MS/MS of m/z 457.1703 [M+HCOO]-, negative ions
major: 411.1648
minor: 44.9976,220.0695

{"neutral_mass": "412.1722", "formula": "C19H23F3N4O3", "smiles": "CCCCOc1ccc(NC(=O)N2CCC(c3nnc(C(F)(F)F)o3)CC2)cc1", "instrument": "Orbitrap ID-X", "collision_energy": "NCE 15%"}
